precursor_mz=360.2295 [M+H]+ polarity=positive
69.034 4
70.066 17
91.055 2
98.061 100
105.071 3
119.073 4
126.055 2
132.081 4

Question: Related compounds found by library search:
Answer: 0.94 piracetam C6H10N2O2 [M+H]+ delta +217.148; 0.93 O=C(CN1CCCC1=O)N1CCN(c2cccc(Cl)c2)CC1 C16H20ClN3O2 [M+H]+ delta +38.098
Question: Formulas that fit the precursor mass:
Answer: C12H31ClFN7O2 (+2.9 ppm), C20H29N3O3 (+3.7 ppm), C20H29F4N (-3.9 ppm), C17H33N3O3S (-5.7 ppm), C13H26FN9O2 (+8.0 ppm); 27 CHNOPSFCl formulas within 10 ppm
Question: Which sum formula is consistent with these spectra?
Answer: C20H29N3O3
Question: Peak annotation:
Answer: 132.081 C9H10N+; 119.073 C8H9N+; 98.061 C5H8NO+; 70.066 C4H8N+; 69.034 C4H5O+
Question: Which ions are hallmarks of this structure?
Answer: 91.055 = benzyl/tropylium; 70.066 = pyrrolinium (proline/pyrrolidine immonium)
Question: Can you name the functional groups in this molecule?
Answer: amide; lactam; tertiary amine; benzene ring; morpholine
Question: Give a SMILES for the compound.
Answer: CC1CN(Cc2ccc(CNC(=O)CN3CCCC3=O)cc2)CC(C)O1
Question: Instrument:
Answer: Bruker timsTOF Pro 2
Question: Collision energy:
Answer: 60 eV
